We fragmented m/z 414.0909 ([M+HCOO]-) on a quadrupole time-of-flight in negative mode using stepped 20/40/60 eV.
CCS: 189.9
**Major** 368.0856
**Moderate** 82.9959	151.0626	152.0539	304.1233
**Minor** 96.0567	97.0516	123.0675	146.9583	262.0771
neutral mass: 369.0929
formula: C14H19N5O3S2
smiles: O=S1(=O)c2sccc2C(NC(=O)NCc2ncnn2CC)CC1C
